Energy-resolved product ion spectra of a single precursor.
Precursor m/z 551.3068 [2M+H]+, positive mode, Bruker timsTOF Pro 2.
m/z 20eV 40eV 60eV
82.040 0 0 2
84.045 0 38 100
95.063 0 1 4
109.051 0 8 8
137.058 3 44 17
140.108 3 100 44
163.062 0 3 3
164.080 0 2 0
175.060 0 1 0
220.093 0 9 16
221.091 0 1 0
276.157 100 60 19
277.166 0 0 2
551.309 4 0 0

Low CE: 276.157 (C12H18N7O+) most intense. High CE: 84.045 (C4H6NO+) most intense.
fragments: 276.157 C12H18N7O+; 220.093 C8H10N7O+; 140.108 C8H14NO+; 137.058 C4H5N6+; 84.045 C4H6NO+
formula: C12H17N7O
smiles: N1(C(C)(C)C)CC(Nc2ccc3nnnn3n2)CC1=O
name: 1-tert-butyl-4-({[1,2,3,4]tetrazolo[1,5-b]pyridazin-6-yl}amino)pyrrolidin-2-one
